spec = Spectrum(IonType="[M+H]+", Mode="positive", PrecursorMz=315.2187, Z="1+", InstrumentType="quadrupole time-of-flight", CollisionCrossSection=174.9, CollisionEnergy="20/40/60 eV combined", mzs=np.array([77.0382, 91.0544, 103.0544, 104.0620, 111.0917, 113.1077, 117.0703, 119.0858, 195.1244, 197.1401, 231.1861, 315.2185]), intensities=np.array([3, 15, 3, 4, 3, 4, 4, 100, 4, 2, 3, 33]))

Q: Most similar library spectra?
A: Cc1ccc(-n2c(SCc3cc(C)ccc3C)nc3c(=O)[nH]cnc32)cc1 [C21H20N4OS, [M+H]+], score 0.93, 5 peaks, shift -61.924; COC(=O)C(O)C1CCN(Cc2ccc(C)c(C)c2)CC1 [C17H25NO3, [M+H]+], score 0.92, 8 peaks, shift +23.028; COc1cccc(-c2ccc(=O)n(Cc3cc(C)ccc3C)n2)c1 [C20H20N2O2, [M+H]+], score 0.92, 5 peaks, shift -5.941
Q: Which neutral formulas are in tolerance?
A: C18H26N4O (+2.4 ppm), C8H24F2N10O (+3.7 ppm), C11H23FN10 (+7.3 ppm); 13 CHNOPSFCl formulas within 10 ppm
Q: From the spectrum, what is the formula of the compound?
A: C18H26N4O
Q: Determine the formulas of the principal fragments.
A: 119.0858 C9H11+, 117.0703 C9H9+, 113.1077 C6H13N2+, 104.0620 C8H8+, 91.0544 C7H7+
Q: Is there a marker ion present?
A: 91.0544 = benzyl/tropylium, 77.0382 = phenyl
Q: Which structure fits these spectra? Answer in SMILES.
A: Cc1ccc(CN2CCCN(Cc3noc(C)n3)CC2)c(C)c1
